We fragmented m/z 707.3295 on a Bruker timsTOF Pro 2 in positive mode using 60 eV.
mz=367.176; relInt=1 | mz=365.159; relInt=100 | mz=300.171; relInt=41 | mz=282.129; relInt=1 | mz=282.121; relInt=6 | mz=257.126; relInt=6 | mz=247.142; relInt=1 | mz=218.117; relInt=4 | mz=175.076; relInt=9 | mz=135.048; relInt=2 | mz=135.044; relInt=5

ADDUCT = [2M+Na]+
FORMULA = C18H22N4O3
SMILES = O(C)c1cccc(C(=O)N2CCCN(c3nc(C4CC4)no3)CC2)c1
